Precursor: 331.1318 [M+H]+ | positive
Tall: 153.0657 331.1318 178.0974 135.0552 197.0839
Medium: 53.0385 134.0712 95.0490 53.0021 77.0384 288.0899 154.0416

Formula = C17H19ClN4O
Precursor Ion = C17H20ClN4O+
Fragments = 288.0899 C15H15ClN3O+; 197.0839 C10H14ClN2+; 178.0974 C9H12N3O+; 135.0552 C7H7N2O+; 134.0712 C7H8N3+; 77.0384 C6H5+; 53.0385 C4H5+; 53.0021 C3HO+
Rdbe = 10
Smiles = c1(C2CC2)cc(C(=O)N2CCN(c3ccc(Cl)cc3)CC2)n[nH]1
Name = 1-(4-CHLOROPHENYL)-4-(3-CYCLOPROPYL-1H-PYRAZOLE-5-CARBONYL)PIPERAZINE
Instrument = Orbitrap ID-X, MSn scans merged into one pseudo-MS2
Collision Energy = stepped or merged NCE 20/30/40/60
